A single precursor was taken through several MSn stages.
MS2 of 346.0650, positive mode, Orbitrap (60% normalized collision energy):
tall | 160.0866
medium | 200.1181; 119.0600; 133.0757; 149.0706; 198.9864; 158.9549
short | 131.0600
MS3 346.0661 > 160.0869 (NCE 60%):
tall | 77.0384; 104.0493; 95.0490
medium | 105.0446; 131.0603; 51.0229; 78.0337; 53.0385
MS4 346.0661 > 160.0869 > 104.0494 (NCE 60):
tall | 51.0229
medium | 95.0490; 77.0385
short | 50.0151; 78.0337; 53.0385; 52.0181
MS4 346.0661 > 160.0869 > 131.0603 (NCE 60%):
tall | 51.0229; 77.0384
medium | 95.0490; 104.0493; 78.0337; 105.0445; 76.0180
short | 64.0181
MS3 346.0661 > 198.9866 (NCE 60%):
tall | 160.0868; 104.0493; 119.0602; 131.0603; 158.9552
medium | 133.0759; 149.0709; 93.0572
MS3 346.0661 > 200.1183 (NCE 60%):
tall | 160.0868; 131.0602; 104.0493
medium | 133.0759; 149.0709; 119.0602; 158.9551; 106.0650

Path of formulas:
C15H17BrN5+ -(C6H7BrN2)-> C9H10N3+ -(C2H4N2)-> C7H6N+
C15H17BrN5+ -(C6H7BrN2)-> C9H10N3+ -(CH3N)-> C8H7N2+
C15H17BrN5+ -(C8H9N3)-> C7H8BrN2+
C15H17BrN5+ -(C3H3BrN2)-> C12H14N3+
Q: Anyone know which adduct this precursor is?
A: [M+H]+
Q: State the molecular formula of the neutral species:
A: C15H16BrN5
Q: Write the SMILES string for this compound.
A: c1(Br)cnn(CC2CN(c3nc(C)cc(C)c3C#N)C2)c1
